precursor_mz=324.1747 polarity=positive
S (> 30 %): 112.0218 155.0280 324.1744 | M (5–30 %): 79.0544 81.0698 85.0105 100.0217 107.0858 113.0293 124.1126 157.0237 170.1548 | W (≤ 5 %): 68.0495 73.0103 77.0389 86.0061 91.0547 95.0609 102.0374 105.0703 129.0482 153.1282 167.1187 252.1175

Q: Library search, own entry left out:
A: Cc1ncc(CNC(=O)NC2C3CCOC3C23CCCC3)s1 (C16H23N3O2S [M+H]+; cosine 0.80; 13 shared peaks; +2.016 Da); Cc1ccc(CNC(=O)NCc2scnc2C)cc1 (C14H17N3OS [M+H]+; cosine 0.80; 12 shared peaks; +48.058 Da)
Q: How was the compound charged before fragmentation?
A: [M+H]+
Q: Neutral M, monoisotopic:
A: 323.1667
Q: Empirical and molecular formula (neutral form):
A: C16H25N3O2S
Q: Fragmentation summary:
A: 155.0280 C6H7N2OS+, 124.1126 C8H14N+, 112.0218 C5H6NS+
Q: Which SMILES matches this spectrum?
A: CCOC1CC(NC(=O)NCc2scnc2C)C12CCCC2
Q: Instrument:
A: Bruker timsTOF Pro 2
Q: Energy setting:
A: stepped 20/40/60 eV
Q: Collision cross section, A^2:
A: 185.8
